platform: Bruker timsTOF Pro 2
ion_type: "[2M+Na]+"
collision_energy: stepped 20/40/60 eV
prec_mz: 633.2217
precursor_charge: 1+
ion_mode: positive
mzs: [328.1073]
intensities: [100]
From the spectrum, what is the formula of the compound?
C15H16FN3O3
